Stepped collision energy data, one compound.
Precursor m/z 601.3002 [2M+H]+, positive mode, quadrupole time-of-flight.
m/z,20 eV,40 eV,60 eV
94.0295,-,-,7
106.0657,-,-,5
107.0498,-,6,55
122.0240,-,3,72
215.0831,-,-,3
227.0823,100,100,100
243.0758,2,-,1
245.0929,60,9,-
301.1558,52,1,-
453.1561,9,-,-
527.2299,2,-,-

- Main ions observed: 301.1558 C17H21N2O3+, 245.0929 C13H13N2O3+, 227.0823 C13H11N2O2+, 122.0240 C6H4NO2+, 107.0498 C7H7O+
- What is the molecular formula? C17H20N2O3
- Structure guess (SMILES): CC(C)(C)OCc1ccc(NC(=O)c2cc[nH]c(=O)c2)cc1
- State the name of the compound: N-{4-[(tert-butoxy)methyl]phenyl}-2-oxo-1,2-dihydropyridine-4-carboxamide
